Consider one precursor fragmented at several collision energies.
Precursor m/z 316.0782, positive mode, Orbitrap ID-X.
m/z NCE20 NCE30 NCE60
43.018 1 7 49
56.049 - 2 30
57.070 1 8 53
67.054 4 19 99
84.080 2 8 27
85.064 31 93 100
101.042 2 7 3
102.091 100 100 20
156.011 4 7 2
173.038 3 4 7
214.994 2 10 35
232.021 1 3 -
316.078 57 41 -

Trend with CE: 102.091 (C5H12NO+) dominant early, 85.064 (C5H9O+) dominant late.
Which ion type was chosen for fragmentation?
[M+H]+
What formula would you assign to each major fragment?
214.994 C7H7N2O2S2+, 102.091 C5H12NO+, 85.064 C5H9O+, 84.080 C5H10N+, 67.054 C5H7+, 57.070 C4H9+, 56.049 C3H6N+, 43.018 C2H3O+
What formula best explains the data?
C12H17N3O3S2
Suggested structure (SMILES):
NS(=O)(=O)c1ccc(NC(=S)NCC2CCCO2)cc1
